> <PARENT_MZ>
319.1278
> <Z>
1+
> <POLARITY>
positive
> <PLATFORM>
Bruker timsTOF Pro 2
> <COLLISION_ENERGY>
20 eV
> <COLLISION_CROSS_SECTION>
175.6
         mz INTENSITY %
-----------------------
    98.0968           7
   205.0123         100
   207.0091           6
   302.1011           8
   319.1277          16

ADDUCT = [M+H]+
CANDIDATE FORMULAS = C17H19FN2OS (+1.0 ppm), C9H15FN8O4 (+1.6 ppm), C8H20ClFN6O4 (-4.2 ppm); 58 CHNOPSFCl formulas within 10 ppm
FORMULA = C17H19FN2OS
NEUTRAL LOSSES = H3N (ammonia) to 302.1011
SMILES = CC1CC(N)CCN1C(=O)c1ccc(-c2ccc(F)cc2)s1
